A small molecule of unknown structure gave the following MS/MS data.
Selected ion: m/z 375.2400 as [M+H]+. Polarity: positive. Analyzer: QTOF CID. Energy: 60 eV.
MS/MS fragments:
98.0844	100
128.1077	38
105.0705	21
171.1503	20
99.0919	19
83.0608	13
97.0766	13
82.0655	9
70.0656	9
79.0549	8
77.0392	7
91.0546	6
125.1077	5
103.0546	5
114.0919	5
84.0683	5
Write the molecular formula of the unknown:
C20H30N4O3
Assigned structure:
C(Oc1cc(C)cc(C)c1)c1noc(CN2CCN(C(CC)CO)CC2)n1
